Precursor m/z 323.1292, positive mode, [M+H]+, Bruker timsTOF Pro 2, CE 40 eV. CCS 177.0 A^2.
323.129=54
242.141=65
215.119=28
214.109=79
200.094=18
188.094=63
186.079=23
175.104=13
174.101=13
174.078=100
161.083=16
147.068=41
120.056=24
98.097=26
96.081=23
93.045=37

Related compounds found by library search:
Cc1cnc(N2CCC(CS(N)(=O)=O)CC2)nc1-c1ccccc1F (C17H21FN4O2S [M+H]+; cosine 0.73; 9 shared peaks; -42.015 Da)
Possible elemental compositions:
C13H18N6O2S (+2.3 ppm), C10H22ClF3N4S (+4.2 ppm), C8H19ClN10S (+4.9 ppm), C21H19FS (+8.6 ppm), C17H20ClFN2O (-9.0 ppm); 59 CHNOPSFCl formulas within 10 ppm
Composition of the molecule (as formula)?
C13H18N6O2S
Annotate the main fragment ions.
242.141 C13H16N5+, 214.109 C11H12N5+, 188.094 C9H10N5+, 174.078 C8H8N5+, 147.068 C7H7N4+
Putative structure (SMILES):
NS(=O)(=O)CC1CCN(c2cncc(-n3cccn3)n2)CC1
